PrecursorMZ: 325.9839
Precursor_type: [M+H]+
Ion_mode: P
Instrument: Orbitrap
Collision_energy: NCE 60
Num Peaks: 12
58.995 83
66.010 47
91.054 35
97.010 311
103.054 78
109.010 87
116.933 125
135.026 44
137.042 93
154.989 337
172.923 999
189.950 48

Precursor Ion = C13H13BrNO2S+
Fragments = 172.923 C5H2BrO2+; 137.042 C8H9S+; 116.933 C3H2Br+; 109.010 C6H5S+; 97.010 C5H5S+
Formula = C13H12BrNO2S
Rdbe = 8
Groups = amide; furan; thiophene; aryl bromide
Smiles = O=C(NCC1(c2ccsc2)CC1)c1ccc(Br)o1
